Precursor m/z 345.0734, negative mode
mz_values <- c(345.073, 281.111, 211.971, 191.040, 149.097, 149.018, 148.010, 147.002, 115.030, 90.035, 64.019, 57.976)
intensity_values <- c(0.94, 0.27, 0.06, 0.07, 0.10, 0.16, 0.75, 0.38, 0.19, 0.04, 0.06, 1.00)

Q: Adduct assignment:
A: [M-H]-
Q: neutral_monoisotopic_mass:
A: 346.0810
Q: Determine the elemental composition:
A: C17H18N2O2S2
Q: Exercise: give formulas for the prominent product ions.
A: 211.971 C7H4N2O2S2-, 149.018 C7H5N2S-, 148.010 C7H4N2S-, 147.002 C7H3N2S-
Q: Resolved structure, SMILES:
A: Cc1cc(C)c(C)c(S(=O)(=O)Nc2ccc3ncsc3c2)c1C
Q: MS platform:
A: Orbitrap ID-X, MSn scans merged into one pseudo-MS2
Q: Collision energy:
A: NCE 20/40/45/60 merged
